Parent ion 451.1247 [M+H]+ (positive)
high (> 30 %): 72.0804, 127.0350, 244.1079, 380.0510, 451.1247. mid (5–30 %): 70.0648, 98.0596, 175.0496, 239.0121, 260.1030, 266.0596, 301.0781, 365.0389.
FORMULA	C20H20F2N4O4S
FRAGMENTS	380.0510 C16H12F2N3O4S+; 266.0596 C11H12N3O3S+; 244.1079 C13H14N3O2+; 239.0121 C9H7N2O4S+; 127.0350 C7H5F2+; 98.0596 C5H8NO+; 72.0804 C4H10N+; 70.0648 C4H8N+
NAME	N-[(2,5-DIFLUOROPHENYL)METHYL]-2-METHYL-5-[4-(PYRROLIDINE-1-CARBONYL)-1H-PYRAZOL-5-YL]FURAN-3-SULFONAMIDE
SMILES	Cc1oc(-c2[nH]ncc2C(=O)N2CCCC2)cc1S(=O)(=O)NCc1cc(F)ccc1F
INSTRUMENT	Orbitrap ID-X
COLLISION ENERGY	30% (normalized)
